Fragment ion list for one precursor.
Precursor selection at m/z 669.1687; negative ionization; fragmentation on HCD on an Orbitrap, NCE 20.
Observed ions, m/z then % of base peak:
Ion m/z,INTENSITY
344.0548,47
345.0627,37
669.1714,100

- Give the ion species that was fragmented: [M-H]-
- What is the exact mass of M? 670.1745
- Which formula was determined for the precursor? C29H33O18-
- For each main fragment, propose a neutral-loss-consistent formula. 345.0627 C17H13O8-; 344.0548 C17H12O8-
- Interpret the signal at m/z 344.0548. C17H12O8-
- The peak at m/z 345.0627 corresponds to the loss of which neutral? C12H20O10
- Chemical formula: C29H34O18
- Ring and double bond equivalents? 13
- Into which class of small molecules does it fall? Phenylpropanoids and polyketides / Flavonoids
- Pathway, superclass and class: Shikimates and Phenylpropanoids / Flavonoids
- What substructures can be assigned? phenol, alcohol, methoxy, glycoside, benzene ring
- SMILES: COc1cc(-c2oc3c(OC)c(O)cc(O)c3c(=O)c2OC2OC(CO)C(O)C(O)C2OC2OC(CO)C(O)C(O)C2O)ccc1O
- Name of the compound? Limocitrin 3-O-sophoroside
- Literature-reported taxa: Paeonia tenuifolia
